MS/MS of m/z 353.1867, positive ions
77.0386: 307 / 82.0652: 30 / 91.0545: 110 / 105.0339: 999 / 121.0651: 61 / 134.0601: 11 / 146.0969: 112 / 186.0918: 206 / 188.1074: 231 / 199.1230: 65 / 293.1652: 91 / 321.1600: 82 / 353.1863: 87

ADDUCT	[M+H]+
FORMULA	C21H24N2O3
DIAGNOSTIC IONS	105.0339 = benzoyl, 91.0545 = benzyl/tropylium, 77.0386 = phenyl
NAME	N-(1-benzoylpiperidin-4-yl)-2-methoxy-2-phenylacetamide
SMILES	c1cccc(C(=O)N2CCC(NC(=O)C(OC)c3ccccc3)CC2)c1
INSTRUMENT	Bruker timsTOF Pro 2
COLLISION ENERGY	stepped 20/40/60 eV
CCS	183.6
